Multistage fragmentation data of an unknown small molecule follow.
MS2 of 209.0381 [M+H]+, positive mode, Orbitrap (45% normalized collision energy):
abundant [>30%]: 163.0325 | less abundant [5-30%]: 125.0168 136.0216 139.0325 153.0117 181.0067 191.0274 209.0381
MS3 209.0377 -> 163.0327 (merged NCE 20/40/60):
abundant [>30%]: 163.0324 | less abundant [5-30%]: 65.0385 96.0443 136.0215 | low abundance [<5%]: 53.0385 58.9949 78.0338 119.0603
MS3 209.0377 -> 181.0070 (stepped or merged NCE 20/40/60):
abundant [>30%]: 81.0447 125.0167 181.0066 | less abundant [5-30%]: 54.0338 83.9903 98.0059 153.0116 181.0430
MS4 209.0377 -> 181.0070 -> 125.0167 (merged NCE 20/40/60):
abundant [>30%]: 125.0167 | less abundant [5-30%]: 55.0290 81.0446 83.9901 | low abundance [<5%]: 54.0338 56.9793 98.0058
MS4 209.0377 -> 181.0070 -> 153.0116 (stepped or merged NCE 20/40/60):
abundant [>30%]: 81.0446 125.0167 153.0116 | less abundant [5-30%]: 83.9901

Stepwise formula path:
C9H9N2O2S+ -(CH2O2)-> C8H7N2S+
C9H9N2O2S+ -(C2H4)-> C7H5N2O2S+ -(C2O2)-> C5H5N2S+
C9H9N2O2S+ -(C2H4)-> C7H5N2O2S+ -(CO)-> C6H5N2OS+
{"formula": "C9H8N2O2S", "smiles": "O=C(O)c1c(C2CC2)nc2sccn12", "name": "6-cyclopropylimidazo[2,1-b][1,3]thiazole-5-carboxylic acid"}
